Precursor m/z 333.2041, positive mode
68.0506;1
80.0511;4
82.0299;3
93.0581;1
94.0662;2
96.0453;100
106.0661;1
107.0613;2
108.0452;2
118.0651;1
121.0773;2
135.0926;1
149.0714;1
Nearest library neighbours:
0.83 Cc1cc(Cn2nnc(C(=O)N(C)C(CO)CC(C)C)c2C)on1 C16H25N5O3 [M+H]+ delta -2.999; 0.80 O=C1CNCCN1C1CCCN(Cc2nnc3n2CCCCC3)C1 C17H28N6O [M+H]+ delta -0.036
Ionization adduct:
[M+H]+
Determine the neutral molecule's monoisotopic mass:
332.1961
Which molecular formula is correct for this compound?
C16H24N6O2
Give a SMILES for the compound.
Cc1cc(Cn2nnc(C(=O)NCC(C3CC3)N(C)C)c2C)on1
MS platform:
Bruker timsTOF Pro 2
Energy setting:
60 eV
CCS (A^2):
188.5
